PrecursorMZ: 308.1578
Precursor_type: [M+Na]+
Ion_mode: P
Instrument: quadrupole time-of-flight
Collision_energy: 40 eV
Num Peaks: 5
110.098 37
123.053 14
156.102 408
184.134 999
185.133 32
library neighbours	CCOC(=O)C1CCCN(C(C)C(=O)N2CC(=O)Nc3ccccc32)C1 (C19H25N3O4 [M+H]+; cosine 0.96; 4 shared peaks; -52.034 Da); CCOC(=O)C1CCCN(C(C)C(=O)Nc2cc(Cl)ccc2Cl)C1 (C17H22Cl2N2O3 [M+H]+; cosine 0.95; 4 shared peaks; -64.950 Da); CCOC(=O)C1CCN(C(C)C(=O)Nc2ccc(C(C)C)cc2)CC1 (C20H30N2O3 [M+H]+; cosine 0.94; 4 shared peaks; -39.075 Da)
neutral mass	285.1689
candidate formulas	C11H25F2N3OS (-0.2 ppm), C13H23N3O4 (-1.0 ppm), C14H24FN3S (+3.8 ppm), C13H26ClF2NO (+5.2 ppm); 13 CHNOPSFCl formulas within 10 ppm
formula	C13H23N3O4
fragments	184.134 C10H18NO2+; 156.102 C8H14NO2+; 110.098 C7H12N+
smiles	CCOC(=O)C1CCCN(C(C)C(=O)NC(=O)NC)C1
